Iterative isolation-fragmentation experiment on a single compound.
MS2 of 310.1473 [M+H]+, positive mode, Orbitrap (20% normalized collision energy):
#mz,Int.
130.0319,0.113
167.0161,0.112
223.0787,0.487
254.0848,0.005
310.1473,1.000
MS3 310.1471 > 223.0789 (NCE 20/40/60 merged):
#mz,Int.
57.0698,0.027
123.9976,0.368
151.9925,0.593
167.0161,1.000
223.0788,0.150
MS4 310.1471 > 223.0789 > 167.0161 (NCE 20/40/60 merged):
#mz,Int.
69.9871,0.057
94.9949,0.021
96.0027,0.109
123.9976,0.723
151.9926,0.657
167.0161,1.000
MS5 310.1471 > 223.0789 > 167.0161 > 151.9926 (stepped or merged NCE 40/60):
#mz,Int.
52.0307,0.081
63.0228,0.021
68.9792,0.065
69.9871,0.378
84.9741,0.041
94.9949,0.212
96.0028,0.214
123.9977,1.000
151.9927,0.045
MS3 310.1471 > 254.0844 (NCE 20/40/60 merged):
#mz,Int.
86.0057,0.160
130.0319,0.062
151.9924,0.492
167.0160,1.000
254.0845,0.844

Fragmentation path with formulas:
C16H24NO3S+ -(C4H9NO)-> C12H15O2S+ -(C4H8)-> C8H7O2S+ -(CH3)-> C7H4O2S+
C16H24NO3S+ -(C4H8)-> C12H16NO3S+
Formula	C16H23NO3S
Smiles	CCCCOc1ccc(C(=S)N2CCOCC2)cc1OC
